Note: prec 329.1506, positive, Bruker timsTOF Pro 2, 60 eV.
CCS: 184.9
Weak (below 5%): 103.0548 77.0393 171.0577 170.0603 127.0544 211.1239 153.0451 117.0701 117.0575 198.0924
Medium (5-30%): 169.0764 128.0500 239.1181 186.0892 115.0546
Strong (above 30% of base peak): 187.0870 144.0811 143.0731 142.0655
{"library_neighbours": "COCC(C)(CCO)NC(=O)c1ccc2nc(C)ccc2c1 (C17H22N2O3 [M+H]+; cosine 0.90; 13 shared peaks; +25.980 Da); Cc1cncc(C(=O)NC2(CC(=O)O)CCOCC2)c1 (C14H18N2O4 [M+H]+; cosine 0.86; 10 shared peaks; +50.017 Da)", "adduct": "[M+H]+", "candidate_formulas": "C18H20N2O4 (+3.1 ppm), C12H22F2N2O6 (-3.9 ppm), C13H29ClN2OS2 (+7.1 ppm), C9H19F3N8S (+8.5 ppm); 50 CHNOPSFCl formulas within 10 ppm", "formula": "C18H20N2O4", "fragments": "187.0870 C11H11N2O+; 144.0811 C10H10N+; 143.0731 C10H9N+", "diagnostic_ions": "77.0393 = phenyl", "groups": "carboxylic acid; amide; benzene ring; pyridine", "smiles": "Cc1ccc2cc(C(=O)NC3(CC(=O)O)CCOCC3)ccc2n1"}
